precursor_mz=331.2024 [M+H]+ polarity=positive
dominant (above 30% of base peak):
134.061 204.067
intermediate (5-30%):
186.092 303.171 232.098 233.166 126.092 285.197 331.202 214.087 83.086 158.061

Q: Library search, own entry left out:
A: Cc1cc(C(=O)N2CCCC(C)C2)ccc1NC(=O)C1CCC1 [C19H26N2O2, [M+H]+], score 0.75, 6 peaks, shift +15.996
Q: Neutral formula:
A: C19H26N2O3
Q: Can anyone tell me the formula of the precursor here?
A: C19H27N2O3+
Q: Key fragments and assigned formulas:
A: 204.067 C11H10NO3+, 186.092 C12H12NO+, 134.061 C8H8NO+
Q: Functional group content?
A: amide, alcohol, benzene ring, piperidine
Q: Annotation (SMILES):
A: N(C(=O)C1(O)CCC1)c1ccc(C(=O)N2CCC(C)CC2)cc1C
Q: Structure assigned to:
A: 1-hydroxy-N-[2-methyl-4-(4-methylpiperidine-1-carbonyl)phenyl]cyclobutane-1-carboxamide
Q: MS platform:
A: Bruker timsTOF Pro 2
Q: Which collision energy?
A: 40 eV
Q: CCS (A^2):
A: 189.4
